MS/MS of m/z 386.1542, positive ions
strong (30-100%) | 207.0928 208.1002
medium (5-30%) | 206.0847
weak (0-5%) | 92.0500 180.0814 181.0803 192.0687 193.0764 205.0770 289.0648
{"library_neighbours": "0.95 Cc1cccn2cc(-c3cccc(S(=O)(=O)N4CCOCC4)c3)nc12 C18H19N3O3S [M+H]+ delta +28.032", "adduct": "[M+H]+", "formula": "C20H23N3O3S", "smiles": "O=S(=O)(c1cccc(-c2cn3cccc(C)c3n2)c1)N1CC(C)OC(C)C1", "instrument": "Bruker timsTOF Pro 2", "collision_energy": "60 eV", "ccs": "201.8"}
